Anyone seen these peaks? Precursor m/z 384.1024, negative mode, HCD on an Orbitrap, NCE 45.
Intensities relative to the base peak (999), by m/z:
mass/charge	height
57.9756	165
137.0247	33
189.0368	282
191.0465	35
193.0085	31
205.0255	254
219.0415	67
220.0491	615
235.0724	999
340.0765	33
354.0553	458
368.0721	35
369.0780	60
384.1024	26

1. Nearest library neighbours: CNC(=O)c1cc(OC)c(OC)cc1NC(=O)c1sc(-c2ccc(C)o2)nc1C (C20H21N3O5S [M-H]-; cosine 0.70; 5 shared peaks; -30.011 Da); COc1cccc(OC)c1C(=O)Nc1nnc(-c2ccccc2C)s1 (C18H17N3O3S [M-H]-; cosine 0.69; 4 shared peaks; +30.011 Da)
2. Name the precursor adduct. [M-H]-
3. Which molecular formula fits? C19H19N3O4S
4. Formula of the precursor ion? C19H18N3O4S-
5. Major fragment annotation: 369.0780 C18H15N3O4S-; 368.0721 C18H14N3O4S-; 354.0553 C17H12N3O4S-
6. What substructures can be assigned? amide, methoxy, benzene ring
7. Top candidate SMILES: COc1cc(C(=O)Nc2nnc(Cc3ccccc3)s2)cc(OC)c1OC
